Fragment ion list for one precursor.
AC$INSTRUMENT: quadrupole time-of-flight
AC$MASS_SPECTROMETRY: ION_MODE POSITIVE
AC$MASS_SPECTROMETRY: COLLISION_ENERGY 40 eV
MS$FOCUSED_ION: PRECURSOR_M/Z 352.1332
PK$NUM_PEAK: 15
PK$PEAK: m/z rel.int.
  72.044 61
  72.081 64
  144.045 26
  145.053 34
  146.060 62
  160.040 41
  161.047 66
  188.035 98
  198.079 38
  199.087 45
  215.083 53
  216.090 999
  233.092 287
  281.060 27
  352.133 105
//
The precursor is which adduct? [M+H]+. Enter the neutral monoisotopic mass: 351.1253. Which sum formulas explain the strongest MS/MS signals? 216.090 C12H12N2O2+, 215.083 C12H11N2O2+, 199.087 C12H11N2O+, 146.060 C9H8NO+, 145.053 C9H7NO+, 72.081 C4H10N+, 72.044 C3H6NO+. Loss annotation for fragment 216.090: C4H10NO2S. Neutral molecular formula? C16H21N3O4S. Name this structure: 6-(diethylsulfamoyl)-2-hydroxy-N,N-dimethylquinoline-4-carboxamide. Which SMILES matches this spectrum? CCN(CC)S(=O)(=O)c1ccc2nc(O)cc(C(=O)N(C)C)c2c1.
